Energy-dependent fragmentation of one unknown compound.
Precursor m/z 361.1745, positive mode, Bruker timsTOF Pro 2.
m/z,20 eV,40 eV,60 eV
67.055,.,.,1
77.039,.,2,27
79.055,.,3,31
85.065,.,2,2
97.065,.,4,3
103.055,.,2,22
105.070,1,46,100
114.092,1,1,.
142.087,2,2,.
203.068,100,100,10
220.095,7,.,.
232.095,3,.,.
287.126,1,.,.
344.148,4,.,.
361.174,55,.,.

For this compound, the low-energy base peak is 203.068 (C10H10F3O+) and the high-energy base peak is 105.070 (C8H9+).
1. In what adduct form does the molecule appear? [M+H]+
2. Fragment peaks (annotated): 203.068 C10H10F3O+; 105.070 C8H9+; 103.055 C8H7+
3. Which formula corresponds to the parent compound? C17H23F3N2O3
4. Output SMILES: Cc1ccc(CNC(=O)C2(CN)CCOCC2)c(OCC(F)(F)F)c1
